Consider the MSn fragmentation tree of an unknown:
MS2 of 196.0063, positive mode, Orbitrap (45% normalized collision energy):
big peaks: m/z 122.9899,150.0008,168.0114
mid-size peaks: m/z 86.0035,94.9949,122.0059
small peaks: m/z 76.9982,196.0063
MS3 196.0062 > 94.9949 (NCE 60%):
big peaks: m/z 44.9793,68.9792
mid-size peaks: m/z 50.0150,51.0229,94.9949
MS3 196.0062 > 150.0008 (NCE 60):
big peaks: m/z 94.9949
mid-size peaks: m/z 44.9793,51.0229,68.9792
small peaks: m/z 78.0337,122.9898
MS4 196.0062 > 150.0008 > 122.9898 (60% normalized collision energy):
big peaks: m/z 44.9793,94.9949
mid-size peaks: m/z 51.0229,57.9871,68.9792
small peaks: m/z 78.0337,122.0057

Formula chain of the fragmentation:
C8H6NO3S+ -(CH2O2)-> C7H4NOS+ -(CHN)-> C6H3OS+
Question: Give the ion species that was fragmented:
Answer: [M+H]+
Question: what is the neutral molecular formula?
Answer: C8H5NO3S
Question: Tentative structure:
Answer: O=C(O)c1cc2ccsc2c(=O)[nH]1
